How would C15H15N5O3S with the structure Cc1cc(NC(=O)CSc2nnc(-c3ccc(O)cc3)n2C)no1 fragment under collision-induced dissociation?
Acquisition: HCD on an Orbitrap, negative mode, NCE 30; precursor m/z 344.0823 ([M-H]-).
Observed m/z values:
- 97.0401 | 115 <C4H5N2O->,
- 118.0292 | 54,
- 174.0663 | 66,
- 205.0306 | 1000,
- 206.0384 | 278 <C9H8N3OS->,
- 218.0385 | 86 <C10H8N3OS->,
- 246.0334 | 123 <C11H8N3O2S->
